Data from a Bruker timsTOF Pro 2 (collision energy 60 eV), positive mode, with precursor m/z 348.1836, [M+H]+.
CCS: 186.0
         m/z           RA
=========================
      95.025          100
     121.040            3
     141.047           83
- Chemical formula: C17H22FN5O2
- Annotated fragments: 141.047 C6H6FN2O+
- Structural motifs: amide; pyrrolidine; pyrazole
- Putative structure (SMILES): CC(C)c1nnc(C23CCC2CCN3C(=O)c2cnn(CCF)c2)o1
